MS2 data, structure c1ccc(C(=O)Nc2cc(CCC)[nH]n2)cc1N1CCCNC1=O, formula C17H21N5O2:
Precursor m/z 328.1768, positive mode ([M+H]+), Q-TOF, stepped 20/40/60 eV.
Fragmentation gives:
tall (over 30%): 147.056 / 175.087 / 203.082 / 310.167 / 328.177
medium (5 to 30%): 253.109
short (up to 5%): 118.066
